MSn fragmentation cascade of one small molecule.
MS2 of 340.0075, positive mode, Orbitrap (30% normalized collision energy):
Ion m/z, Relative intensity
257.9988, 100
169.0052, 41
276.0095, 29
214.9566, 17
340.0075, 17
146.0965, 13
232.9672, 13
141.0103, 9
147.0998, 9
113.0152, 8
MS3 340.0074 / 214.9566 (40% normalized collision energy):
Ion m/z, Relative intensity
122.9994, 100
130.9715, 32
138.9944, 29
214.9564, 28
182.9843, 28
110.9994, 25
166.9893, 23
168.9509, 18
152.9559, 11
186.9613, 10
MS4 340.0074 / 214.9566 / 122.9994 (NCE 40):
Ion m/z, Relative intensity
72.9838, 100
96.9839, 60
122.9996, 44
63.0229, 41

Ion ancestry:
C11H15ClNO5S2+, minus C3H11NO2S gives C8H4ClO3S+, minus CO3S gives C7H4Cl+
Which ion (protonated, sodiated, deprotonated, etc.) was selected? [M+H]+. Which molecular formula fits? C11H14ClNO5S2. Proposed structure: Cc1c(C(=O)O)cc(Cl)cc1S(=O)(=O)NCC[S+](C)[O-].
